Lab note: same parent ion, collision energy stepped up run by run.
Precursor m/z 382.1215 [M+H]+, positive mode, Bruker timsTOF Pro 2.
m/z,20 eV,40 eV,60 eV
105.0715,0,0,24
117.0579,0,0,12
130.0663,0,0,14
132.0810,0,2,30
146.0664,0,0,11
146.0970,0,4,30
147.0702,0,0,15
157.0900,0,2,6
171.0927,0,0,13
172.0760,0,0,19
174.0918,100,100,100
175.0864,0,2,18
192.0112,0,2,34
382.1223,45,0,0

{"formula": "C20H19N3O3S", "smiles": "Cc1oc(-c2cccs2)nc1C(=O)NC(C)c1ccc2c(c1)CCC(=O)N2"}
